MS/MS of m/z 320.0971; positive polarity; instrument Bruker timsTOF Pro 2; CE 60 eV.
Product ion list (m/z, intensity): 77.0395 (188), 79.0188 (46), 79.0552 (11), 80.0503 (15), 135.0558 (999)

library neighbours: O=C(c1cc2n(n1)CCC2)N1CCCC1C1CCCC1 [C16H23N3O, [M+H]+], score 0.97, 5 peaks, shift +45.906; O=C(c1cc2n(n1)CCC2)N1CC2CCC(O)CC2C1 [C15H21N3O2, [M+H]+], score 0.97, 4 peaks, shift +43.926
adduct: [M+H]+
formula: C16H15ClFN3O
groups: amide; benzene ring; pyrazole; aryl fluoride; aryl chloride
smiles: c12cc(C(=O)N3CCc4c(Cl)cc(F)cc4C3)nn1CCC2
